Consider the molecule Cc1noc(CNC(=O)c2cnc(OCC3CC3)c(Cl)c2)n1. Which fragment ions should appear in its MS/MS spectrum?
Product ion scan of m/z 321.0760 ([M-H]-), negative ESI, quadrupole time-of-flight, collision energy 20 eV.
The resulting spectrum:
- large (>30%): 181.9887, 237.0438
- medium (5-30%): 225.0438, 280.0489, 321.0759
- small (<5%): 145.0398, 280.0603
